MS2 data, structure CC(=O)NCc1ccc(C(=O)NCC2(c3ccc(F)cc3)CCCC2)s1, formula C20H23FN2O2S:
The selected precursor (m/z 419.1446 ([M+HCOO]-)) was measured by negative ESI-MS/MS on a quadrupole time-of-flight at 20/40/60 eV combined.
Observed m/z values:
Big peaks: 373.1390 [C20H22FN2O2S-],154.0336 [C7H8NOS-]
Mid-size peaks: 112.0242
Small peaks: 112.0211,374.1340,120.0449,113.0043
CCS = 199.6
